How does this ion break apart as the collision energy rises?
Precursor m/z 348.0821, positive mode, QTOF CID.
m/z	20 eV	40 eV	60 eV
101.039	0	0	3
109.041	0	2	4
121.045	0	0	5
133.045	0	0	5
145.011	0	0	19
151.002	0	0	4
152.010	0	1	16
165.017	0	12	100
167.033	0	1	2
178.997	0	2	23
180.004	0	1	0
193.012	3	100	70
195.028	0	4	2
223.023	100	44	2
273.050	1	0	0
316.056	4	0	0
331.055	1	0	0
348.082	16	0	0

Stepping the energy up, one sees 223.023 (C11H8FO2S+) lose its lead to 165.017 (C9H6FS+).
{"adduct": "[M+H]+", "fragments": "223.023 C11H8FO2S+; 193.012 C10H6FOS+; 178.997 C9H4FOS+; 165.017 C9H6FS+", "formula": "C16H14FN3O3S", "smiles": "COC(=O)c1sc2cccc(F)c2c1CNC(=O)c1nccn1C"}
